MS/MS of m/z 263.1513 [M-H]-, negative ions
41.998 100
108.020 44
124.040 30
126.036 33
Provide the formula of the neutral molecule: C13H20N4O2. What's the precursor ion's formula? C13H19N4O2-. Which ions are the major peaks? 124.040 C6H6NO2-; 108.020 C4H2N3O-; 41.998 CNO-. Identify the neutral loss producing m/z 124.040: C7H13N3. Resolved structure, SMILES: CC(C)Cn1cc(NC(=O)C2CCNC(=O)C2)cn1. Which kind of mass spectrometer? Orbitrap ID-X. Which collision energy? 60% (normalized).
